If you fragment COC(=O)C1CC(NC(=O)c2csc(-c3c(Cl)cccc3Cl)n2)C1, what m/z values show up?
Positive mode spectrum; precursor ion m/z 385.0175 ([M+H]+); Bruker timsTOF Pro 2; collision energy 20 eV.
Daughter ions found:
113.061 (188, C6H9O2+), 254.956 (21, C10H5Cl2N2S+), 255.939 (553, C10H4Cl2NOS+), 272.966 (324, C10H7Cl2N2OS+), 273.958 (75), 352.993 (92, C15H11Cl2N2O2S+), 367.007 (54, C16H13Cl2N2O2S+), 385.019 (999, C16H15Cl2N2O3S+)
